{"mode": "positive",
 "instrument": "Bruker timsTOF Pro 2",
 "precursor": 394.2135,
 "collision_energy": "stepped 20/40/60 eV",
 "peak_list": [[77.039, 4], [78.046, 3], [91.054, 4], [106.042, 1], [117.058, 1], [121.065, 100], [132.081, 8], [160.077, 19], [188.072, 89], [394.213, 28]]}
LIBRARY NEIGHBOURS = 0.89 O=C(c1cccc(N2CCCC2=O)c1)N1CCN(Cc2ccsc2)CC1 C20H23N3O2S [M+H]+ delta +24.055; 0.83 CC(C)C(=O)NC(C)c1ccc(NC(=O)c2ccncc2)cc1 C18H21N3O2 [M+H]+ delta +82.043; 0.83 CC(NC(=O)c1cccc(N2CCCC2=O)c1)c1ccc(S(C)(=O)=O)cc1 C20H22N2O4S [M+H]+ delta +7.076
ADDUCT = [M+H]+
CANDIDATE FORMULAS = C16H33ClN5O2P (+0.5 ppm), C23H27N3O3 (+2.5 ppm), C18H33F2N3S2 (-5.5 ppm), C17H32FN3O4S (-9.0 ppm); 61 CHNOPSFCl formulas within 10 ppm
FORMULA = C23H27N3O3
NAME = 1-(2-{4-[(4-methoxyphenyl)methyl]piperazine-1-carbonyl}phenyl)pyrrolidin-2-one
SMILES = COc1ccc(CN2CCN(C(=O)c3ccccc3N3CCCC3=O)CC2)cc1
